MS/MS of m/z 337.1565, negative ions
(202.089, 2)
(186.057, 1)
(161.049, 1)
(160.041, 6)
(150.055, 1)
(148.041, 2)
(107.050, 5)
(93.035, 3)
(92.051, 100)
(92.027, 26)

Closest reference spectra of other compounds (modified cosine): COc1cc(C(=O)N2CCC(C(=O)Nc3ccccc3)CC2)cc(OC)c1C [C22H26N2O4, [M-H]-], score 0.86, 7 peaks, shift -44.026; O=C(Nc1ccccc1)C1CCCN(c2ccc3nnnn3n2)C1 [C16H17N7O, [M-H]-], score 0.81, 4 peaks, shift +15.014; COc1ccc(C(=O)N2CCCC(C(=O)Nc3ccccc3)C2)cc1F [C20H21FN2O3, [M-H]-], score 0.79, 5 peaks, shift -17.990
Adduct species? [M-H]-
Mass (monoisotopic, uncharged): 338.1630
Formulas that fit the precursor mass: C20H22N2O3 (+2.2 ppm), C12H26N4O5S (+4.1 ppm), C16H26F3O2P (+4.5 ppm); 45 CHNOPSFCl formulas within 10 ppm
Formula: C20H22N2O3
Annotate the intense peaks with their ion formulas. 160.041 C9H6NO2-; 107.050 C7H7O-; 92.051 C6H6N-; 92.027 C6H4O-
Annotated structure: COc1cccc(C(=O)N2CCC(C(=O)Nc3ccccc3)CC2)c1
Instrument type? Bruker timsTOF Pro 2
CE: 60 eV
Collision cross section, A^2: 190.6
